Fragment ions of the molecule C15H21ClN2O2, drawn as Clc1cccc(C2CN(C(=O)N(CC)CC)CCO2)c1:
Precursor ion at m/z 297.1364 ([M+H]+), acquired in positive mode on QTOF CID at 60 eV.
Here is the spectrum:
strong (>30%): 162.0106 143.0728 130.0652 125.0155 117.0576 115.0546 103.0547 72.0444
